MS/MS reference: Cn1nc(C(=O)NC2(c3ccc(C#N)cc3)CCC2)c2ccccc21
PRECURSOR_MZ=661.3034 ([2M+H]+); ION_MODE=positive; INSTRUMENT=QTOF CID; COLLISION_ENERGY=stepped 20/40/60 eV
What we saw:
129.071: 3 (C10H9+) | 156.081: 24 (C11H10N+) | 159.056: 100 (C9H7N2O+) | 176.082: 95 (C9H10N3O+) | 331.156: 62 (C20H19N4O+)
CCS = 247.6
